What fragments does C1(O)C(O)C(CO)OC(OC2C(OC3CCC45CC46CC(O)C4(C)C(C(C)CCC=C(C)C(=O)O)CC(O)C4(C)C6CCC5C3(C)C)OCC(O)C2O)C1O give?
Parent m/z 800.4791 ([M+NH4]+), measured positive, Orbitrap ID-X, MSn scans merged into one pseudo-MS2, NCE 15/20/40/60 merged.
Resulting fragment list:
- dominant (30-100%): 131.049, 361.128, 435.326, 453.337
- intermediate (5-30%): 95.085, 103.054, 111.044, 153.054
